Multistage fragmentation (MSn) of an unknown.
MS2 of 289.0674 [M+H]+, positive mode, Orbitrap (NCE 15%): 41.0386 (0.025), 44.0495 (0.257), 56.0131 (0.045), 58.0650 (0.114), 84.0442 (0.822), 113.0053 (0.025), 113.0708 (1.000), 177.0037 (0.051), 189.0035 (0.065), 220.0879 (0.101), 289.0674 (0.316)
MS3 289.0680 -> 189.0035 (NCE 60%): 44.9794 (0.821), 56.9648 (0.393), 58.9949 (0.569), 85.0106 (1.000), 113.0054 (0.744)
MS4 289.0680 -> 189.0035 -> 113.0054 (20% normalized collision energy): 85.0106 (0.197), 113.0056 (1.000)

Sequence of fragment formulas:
C11H17N2O3S2+ -(C4H8N2O)-> C7H9O2S2+
formula: C11H16N2O3S2
smiles: CCS(=O)(=O)c1ccc(CNC(=O)N2CCC2)s1
